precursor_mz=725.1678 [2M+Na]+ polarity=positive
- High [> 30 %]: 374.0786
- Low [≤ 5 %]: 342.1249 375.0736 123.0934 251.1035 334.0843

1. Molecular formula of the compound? C15H17N3O5S
2. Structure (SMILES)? CCn1cc(S(=O)(=O)N(C)c2ccc(C(N)=O)cc2)cc1C(=O)O
3. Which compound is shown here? 4-[(4-carbamoylphenyl)(methyl)sulfamoyl]-1-ethyl-1H-pyrrole-2-carboxylic acid
4. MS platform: Bruker timsTOF Pro 2
5. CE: 40 eV
6. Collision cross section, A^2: 246.7
